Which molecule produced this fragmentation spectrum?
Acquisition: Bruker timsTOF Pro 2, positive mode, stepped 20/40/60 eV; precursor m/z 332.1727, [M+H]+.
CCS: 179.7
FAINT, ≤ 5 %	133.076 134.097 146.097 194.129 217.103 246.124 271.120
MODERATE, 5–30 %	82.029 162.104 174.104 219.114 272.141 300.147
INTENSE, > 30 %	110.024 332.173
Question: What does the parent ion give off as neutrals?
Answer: CH4O (methanol) to 300.147
Question: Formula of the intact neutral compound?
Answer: C16H21N5O3
Question: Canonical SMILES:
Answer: C1CC1C1CN(C(=O)c2coc(C)n2)CC1c1nc(COC)n[nH]1
